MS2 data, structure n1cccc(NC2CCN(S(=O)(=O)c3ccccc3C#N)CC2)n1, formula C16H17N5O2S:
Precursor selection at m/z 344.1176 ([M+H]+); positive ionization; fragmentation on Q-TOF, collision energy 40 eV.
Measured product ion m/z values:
[82.066: 23 C5H8N+; 83.074: 21 C5H9N+; 96.056: 76 C4H6N3+; 102.034: 47 C7H4N+; 165.996: 100 C7H4NO2S+; 183.023: 35; 195.023: 65; 249.070: 44 C12H13N2O2S+]
Ion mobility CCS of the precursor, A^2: 172.8
